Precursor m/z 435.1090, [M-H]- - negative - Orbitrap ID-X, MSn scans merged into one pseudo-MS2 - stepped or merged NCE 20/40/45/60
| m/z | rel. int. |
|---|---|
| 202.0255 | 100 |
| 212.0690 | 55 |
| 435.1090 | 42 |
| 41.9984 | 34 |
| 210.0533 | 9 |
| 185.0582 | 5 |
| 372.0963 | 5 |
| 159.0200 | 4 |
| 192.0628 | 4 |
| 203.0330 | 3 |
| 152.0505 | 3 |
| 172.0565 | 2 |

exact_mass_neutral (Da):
436.1159
State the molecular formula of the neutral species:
C20H16F4N4O3
Rings/DBs:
13
Putative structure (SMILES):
Cc1cc(C(=O)N2CCC(F)(c3cccc(C(F)(F)F)c3)C2)nc2[nH]c(=O)[nH]c(=O)c12
